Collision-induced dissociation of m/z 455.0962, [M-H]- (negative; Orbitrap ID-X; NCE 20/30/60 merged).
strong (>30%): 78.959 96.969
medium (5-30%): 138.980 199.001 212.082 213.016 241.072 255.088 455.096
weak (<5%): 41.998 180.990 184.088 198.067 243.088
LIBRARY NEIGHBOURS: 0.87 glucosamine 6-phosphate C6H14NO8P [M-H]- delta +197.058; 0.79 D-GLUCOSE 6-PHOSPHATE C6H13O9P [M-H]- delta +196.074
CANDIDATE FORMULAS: C12H21F4N4O8P (+0.4 ppm), C17H21N4O9P (-2.5 ppm), C17H24ClF6O3P (-4.6 ppm); 185 CHNOPSFCl formulas within 5 ppm
FORMULA: C17H21N4O9P
FRAGMENTS: 213.016 C5H10O7P-, 199.001 C4H8O7P-, 138.980 C2H4O5P-, 96.969 H2O4P-, 78.959 O3P-, 41.998 CNO-
NAME: flavin mononucleotide
SMILES: Cc1cc2nc3c(=O)[nH]c(=O)nc-3n(CC(O)C(O)C(O)COP(=O)(O)O)c2cc1C
REPORTED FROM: Homo sapiens
